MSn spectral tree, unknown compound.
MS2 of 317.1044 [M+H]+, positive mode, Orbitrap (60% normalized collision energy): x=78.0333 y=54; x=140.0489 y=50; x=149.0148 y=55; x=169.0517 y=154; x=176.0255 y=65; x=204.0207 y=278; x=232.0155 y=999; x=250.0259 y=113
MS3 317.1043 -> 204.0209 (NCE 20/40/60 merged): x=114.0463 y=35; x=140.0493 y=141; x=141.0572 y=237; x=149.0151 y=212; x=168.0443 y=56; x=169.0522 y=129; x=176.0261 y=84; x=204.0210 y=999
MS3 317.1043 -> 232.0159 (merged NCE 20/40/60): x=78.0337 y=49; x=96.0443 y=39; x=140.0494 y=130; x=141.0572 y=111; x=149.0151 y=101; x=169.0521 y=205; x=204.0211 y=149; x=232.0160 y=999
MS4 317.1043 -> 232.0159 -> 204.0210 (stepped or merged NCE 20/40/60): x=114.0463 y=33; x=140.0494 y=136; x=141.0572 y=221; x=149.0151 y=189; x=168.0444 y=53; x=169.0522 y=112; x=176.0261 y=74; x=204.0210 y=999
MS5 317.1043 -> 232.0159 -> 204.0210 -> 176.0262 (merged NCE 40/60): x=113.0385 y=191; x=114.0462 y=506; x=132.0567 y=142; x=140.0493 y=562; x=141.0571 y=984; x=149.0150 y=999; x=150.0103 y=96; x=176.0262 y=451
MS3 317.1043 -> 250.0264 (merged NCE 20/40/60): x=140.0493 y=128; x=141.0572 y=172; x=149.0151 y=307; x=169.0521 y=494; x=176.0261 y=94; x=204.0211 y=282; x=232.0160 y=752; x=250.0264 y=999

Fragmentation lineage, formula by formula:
C17H18ClN2O2+ -(C6H11NO)-> C11H7ClNO+
C17H18ClN2O2+ -(C5H11N)-> C12H7ClNO2+ -(CO)-> C11H7ClNO+ -(CO)-> C10H7ClN+
formula: C17H17ClN2O2
smiles: O=C(c1cccnc1Oc1ccccc1Cl)N1CCCCC1
